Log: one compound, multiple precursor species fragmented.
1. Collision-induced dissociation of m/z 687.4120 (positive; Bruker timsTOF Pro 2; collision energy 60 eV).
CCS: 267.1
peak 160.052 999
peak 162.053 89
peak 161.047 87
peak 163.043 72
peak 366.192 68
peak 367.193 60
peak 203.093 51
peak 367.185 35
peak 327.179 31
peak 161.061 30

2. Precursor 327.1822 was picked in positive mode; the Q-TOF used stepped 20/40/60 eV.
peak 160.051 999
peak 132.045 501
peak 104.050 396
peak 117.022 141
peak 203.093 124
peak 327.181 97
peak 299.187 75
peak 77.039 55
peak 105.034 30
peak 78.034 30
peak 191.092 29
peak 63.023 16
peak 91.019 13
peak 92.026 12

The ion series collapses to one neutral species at 343.2024 from 687.4120 as [2M+H]+; 343.2015 from 327.1822 as [M+H-NH3]+.
Formula	C18H25N5O2
Fragments	from the [M+H-NH3]+ precursor, 299.187 C17H23N4O+, 203.093 C10H11N4O+, 160.051 C8H6N3O+, 105.034 C7H5O+, 77.039 C6H5+
Smiles	Cn1nnc2cc(C(=O)N(CCC3CCCCC3)CC(N)=O)ccc21
